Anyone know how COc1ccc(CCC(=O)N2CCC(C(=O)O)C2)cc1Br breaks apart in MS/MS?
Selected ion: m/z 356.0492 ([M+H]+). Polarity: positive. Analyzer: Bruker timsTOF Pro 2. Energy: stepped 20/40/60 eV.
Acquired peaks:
major (over 30%) | 198.9761 [C8H8BrO+], 356.0490 [C15H19BrNO4+], 116.0714 [C5H10NO2+]
moderate (5 to 30%) | 98.0606 [C5H8NO+], 105.0341 [C7H5O+], 77.0391 [C6H5+]
minor (up to 5%) | 134.0732 [C9H10O+], 212.9910 [C9H10BrO+], 70.0658 [C4H8N+], 338.0389 [C15H17BrNO3+]
CCS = 174.8
